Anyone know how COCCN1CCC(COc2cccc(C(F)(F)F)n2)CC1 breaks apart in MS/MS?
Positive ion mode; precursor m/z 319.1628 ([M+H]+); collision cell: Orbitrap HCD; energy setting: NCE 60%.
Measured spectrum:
'156.138' '100' C9H18NO+
'59.049' '42' C3H7O+
'98.096' '41' C6H12N+
'124.112' '27' C8H14N+
'70.065' '11' C4H8N+
'56.049' '10' C3H6N+
'69.069' '10' C5H9+
'95.073' '8' C6H9N+
